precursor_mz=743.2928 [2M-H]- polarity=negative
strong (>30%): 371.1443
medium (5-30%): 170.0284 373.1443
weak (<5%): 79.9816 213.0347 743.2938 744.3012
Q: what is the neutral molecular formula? C20H24N2O3S
Resolved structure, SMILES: CC(NC(=O)c1cc(S(N)(=O)=O)ccc1C)c1ccc2c(c1)CCCC2
Which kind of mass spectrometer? Bruker timsTOF Pro 2
Energy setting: 20/40/60 eV combined
Collision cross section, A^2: 255.7
